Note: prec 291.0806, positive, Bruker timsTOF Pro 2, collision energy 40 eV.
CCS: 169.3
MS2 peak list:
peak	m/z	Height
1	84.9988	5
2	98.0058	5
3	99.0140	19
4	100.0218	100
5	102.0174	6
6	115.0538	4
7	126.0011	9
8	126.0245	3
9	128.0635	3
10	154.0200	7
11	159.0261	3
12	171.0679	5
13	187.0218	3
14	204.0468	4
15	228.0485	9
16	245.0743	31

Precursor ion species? [M+H]+. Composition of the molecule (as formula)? C14H14N2O3S. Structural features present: carboxylic acid, amide, benzene ring, thiazole. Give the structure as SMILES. Cc1ncc(C(=O)NC(Cc2ccccc2)C(=O)O)s1. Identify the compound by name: 2-[(2-methyl-1,3-thiazol-5-yl)formamido]-3-phenylpropanoic acid.
